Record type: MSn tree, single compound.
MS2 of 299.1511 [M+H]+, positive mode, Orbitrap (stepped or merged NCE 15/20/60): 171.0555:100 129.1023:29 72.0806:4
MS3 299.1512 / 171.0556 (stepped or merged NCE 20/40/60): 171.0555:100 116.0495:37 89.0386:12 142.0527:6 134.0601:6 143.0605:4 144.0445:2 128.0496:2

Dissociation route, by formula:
C16H19N4O2+, minus C6H12N2O gives C10H7N2O+
Which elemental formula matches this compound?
C16H18N4O2
Structure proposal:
O=C(NCC(=O)N1CCCC1)Nc1ccc2cnccc2c1
